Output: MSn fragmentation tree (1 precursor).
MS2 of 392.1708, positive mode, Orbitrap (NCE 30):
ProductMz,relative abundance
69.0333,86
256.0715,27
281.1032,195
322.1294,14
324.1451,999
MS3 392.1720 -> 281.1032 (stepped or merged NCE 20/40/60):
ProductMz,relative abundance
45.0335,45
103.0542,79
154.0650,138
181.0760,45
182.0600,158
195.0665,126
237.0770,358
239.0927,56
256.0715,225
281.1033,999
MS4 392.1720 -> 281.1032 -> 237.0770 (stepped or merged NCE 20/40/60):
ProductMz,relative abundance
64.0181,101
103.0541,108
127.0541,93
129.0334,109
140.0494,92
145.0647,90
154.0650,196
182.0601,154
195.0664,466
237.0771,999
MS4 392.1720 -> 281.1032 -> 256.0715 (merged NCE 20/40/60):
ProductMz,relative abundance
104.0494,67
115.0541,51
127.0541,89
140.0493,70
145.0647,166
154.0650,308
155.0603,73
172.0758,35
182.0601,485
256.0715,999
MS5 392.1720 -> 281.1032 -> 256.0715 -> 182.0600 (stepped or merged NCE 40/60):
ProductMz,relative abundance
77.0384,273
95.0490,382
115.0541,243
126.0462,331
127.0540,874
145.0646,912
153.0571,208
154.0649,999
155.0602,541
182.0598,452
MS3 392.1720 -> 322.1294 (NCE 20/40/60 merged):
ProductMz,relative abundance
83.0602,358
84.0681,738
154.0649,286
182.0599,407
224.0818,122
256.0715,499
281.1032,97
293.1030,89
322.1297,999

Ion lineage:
C21H22N5O3+ -(C6H9NO)-> C15H13N4O2+ -(C2H4O)-> C13H9N4O+
C21H22N5O3+ -(C4H6O)-> C17H16N5O2+
{"adduct": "[M+H]+", "formula": "C21H21N5O3", "smiles": "O=C(c1cc2nc(-c3ccccc3)cc(=O)n2[nH]1)N1CCN(C(=O)C2CC2)CC1"}
